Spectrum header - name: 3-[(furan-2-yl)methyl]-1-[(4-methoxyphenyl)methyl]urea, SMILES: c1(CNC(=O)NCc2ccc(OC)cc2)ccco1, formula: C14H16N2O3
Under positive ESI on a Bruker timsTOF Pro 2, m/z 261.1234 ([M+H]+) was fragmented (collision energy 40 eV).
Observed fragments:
121.065 999
91.055 66
77.039 52
78.047 39
81.035 26
84.082 21
CCS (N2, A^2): 233.2
